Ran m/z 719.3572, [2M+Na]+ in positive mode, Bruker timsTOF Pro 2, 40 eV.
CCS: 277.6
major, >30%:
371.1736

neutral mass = 348.1838
formula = C22H24N2O2
fragments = 371.1736 C22H24N2NaO2+
